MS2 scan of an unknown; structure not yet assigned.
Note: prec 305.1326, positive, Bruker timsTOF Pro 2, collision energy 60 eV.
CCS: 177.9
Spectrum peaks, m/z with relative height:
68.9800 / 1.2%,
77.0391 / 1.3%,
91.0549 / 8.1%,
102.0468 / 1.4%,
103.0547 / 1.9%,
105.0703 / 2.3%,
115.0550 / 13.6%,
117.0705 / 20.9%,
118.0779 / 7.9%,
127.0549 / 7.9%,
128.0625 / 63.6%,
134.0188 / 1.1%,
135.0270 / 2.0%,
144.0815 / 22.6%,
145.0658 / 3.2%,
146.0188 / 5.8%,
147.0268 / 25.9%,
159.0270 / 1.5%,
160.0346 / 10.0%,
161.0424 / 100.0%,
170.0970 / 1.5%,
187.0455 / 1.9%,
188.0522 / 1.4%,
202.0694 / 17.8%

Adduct [M+H]+ -> M = 305.1326 - 1.0073 = 304.1253 Da
Formula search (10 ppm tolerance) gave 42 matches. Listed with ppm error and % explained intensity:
C16H20N2O2S +2.5 ppm, 99%
C9H17FN8OS +7.6 ppm, 98%
C11H18F2N6S -9.4 ppm, 95%
The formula C16H20N2O2S best accounts for the observed fragments, at +2.5 ppm and RDBE 8.
So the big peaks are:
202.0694 C12H12NS+, loss of C4H9NO2
91.0549 C7H7+, loss of C9H14N2O2S
It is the C16H20N2O2S compound drawn as N(C(=O)Cc1sc(C)nc1-c1ccc(C)cc1)C(C)CO.
